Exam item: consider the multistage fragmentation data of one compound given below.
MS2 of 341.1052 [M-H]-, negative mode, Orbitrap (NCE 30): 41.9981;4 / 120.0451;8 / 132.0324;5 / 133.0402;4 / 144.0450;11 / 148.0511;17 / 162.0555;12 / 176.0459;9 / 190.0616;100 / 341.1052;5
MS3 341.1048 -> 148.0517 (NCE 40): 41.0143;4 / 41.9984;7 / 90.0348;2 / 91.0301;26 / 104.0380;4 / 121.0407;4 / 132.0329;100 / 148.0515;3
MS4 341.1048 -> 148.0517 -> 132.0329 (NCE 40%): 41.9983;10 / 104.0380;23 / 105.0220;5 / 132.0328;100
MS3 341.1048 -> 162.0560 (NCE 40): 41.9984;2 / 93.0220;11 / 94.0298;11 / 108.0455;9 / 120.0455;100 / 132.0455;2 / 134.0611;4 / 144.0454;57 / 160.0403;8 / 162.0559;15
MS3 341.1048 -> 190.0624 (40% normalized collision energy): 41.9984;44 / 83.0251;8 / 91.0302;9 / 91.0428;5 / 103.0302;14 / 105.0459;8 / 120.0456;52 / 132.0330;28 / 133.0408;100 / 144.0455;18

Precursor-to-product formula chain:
C17H14FN4O3- -(C10H8FNO2)-> C7H6N3O- -(H2N)-> C7H4N2O-
C17H14FN4O3- -(C8H6FNO)-> C9H8N3O2-
- Anyone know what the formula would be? C17H15FN4O3
- Give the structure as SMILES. Cc1ccc(F)c(NC(=O)Cn2cc(-c3nnc(C)o3)ccc2=O)c1
- Name: N-(2-FLUORO-5-METHYLPHENYL)-2-[5-(5-METHYL-1,3,4-OXADIAZOL-2-YL)-2-OXO-1,2-DIHYDROPYRIDIN-1-YL]ACETAMIDE
